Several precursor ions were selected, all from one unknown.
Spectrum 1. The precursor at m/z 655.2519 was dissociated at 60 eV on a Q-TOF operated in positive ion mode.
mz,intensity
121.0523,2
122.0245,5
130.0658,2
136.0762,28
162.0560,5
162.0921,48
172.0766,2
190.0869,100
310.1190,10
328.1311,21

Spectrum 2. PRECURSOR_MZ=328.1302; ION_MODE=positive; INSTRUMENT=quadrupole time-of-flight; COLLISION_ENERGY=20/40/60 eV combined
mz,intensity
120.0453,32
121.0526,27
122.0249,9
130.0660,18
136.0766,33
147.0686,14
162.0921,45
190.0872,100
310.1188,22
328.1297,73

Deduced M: 327.1223 from 655.2519 as [2M+H]+; 327.1229 from 328.1302 as [M+H]+.
Question: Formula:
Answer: C17H17N3O4
Question: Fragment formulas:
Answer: from the [M+H]+ precursor, 190.0872 C11H12NO2+, 162.0921 C10H12NO+, 136.0766 C8H10NO+, 121.0526 C7H7NO+, 120.0453 C7H6NO+
Question: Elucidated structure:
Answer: [nH]1ccc(C(=O)NC2CCN(c3ccccc3OC)C2=O)cc1=O
